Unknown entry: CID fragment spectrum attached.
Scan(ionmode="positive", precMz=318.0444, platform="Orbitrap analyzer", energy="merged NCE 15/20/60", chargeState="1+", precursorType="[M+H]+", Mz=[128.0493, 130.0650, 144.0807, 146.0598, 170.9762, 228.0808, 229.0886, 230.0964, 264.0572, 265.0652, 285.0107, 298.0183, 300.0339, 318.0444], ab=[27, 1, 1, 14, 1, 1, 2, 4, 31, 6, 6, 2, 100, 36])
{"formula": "C17H13Cl2NO", "smiles": "OC(Cc1ccc2ccccc2n1)c1ccc(Cl)c(Cl)c1"}
